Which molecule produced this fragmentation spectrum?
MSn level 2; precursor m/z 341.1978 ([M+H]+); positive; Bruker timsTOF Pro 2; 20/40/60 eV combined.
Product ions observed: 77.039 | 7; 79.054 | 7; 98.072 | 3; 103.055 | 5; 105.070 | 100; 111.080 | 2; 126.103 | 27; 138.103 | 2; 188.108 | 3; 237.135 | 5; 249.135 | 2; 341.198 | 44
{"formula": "C19H24N4O2", "name": "N-(3-ethyl-1-methyl-1H-pyrazol-5-yl)-1-[(4-methylphenyl)methyl]-5-oxopyrrolidine-2-carboxamide", "smiles": "CCc1cc(NC(=O)C2CCC(=O)N2Cc2ccc(C)cc2)n(C)n1"}
